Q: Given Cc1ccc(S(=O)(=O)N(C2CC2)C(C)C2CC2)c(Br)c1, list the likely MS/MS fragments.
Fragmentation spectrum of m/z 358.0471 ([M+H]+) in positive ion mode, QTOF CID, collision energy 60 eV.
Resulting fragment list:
strong (>30%): 89.0387 [C7H5+] 90.0465 [C7H6+]
medium (5-30%): 67.0551 [C5H7+] 69.0702 [C5H9+] 70.0656 78.0464 [C6H6+] 82.0650 [C5H8N+] 96.0804 [C6H10N+] 168.9658 [C7H6Br+]
weak (<5%): 94.0646 [C6H8N+] 110.0203 [C6H6S+]
